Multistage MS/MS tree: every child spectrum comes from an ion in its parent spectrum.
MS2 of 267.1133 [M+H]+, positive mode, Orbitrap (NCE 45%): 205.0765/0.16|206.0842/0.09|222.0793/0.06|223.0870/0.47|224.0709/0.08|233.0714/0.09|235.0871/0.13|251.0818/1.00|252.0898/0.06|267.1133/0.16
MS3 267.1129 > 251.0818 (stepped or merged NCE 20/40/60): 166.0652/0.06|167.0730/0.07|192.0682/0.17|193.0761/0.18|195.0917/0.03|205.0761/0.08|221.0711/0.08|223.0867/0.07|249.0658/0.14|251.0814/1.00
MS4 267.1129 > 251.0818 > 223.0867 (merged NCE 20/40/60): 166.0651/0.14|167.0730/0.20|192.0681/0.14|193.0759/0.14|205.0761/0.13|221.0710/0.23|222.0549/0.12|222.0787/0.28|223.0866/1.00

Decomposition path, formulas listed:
C16H15N2O2+ -(CH4)-> C15H11N2O2+ -(CO)-> C14H11N2O+
{"formula": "C16H14N2O2", "smiles": "COc1ccc(C=C(C#N)c2cccnc2)cc1OC"}
